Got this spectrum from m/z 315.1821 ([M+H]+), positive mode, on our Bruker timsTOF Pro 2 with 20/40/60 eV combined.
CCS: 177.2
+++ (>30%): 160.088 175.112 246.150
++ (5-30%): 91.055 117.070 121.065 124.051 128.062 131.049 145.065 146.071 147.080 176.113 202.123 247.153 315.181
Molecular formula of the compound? C17H22N4O2. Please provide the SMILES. n1nccn1CCC(=O)N1C(C)Cc2cc(OC)ccc2C1C.
